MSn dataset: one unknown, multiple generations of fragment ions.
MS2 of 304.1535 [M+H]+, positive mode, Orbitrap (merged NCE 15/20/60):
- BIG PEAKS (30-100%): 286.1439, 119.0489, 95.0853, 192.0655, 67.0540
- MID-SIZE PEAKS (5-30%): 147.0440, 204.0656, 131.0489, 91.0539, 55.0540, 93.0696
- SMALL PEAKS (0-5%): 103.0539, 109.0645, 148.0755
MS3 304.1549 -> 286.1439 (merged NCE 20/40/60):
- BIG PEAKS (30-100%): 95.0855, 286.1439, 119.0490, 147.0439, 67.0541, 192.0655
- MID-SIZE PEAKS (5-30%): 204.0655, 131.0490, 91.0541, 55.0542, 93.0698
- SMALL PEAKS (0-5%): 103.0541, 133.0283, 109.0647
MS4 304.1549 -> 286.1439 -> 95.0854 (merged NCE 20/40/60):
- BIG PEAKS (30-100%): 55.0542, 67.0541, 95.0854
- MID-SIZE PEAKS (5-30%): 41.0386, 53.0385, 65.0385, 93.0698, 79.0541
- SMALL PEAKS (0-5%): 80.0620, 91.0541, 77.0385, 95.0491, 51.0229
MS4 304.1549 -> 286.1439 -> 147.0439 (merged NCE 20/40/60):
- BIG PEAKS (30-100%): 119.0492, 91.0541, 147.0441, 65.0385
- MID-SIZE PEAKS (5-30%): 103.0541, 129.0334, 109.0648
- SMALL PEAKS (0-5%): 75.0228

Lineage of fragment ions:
C17H22NO4+ -(H2O)-> C17H20NO3+ -(C10H9NO3)-> C7H11+
C17H22NO4+ -(H2O)-> C17H20NO3+ -(C8H13NO)-> C9H7O2+
formula	C17H21NO4
smiles	O=C1OC(C(=O)NCC2(O)CCCCC2)Cc2ccccc21
